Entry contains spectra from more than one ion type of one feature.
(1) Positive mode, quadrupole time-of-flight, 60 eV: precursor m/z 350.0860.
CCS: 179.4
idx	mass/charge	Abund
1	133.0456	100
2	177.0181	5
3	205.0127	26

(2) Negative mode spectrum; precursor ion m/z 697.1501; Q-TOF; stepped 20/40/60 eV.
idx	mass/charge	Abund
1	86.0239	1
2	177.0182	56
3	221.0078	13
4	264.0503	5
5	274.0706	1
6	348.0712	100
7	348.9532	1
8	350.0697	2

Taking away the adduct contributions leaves 349.0787 from 350.0860 as [M+H]+, 349.0787 from 697.1501 as [2M-H]-.
Q: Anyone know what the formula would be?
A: C17H16FNO4S
Q: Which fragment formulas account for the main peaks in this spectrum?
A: from the [2M-H]- precursor, 348.0712 C17H15FNO4S-; 264.0503 C13H11FNO2S-; 177.0182 C10H6FS-
Q: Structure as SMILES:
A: O=C(O)CC1CN(C(=O)c2ccc(-c3ccc(F)cc3)s2)CCO1
